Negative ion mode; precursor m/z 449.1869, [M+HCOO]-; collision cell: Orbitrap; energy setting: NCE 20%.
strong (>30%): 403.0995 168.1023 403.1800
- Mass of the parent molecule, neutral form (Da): 404.1882
- Formulas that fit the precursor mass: C12H30ClFN8O2S (+0.5 ppm), C13H28N10OS2 (-0.5 ppm), C20H28N4O3S (+1.2 ppm), C23H24F4N2 (+2.8 ppm); 60 CHNOPSFCl formulas within 5 ppm
- Molecular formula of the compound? C20H28N4O3S
- Which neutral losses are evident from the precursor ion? CH2O2 (formic acid from the adduct) to 403.1800
- What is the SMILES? Cc1nc(-c2c(C)c(C)nn(C)c2=O)sc1C(=O)NCC(O)C1CCCCC1
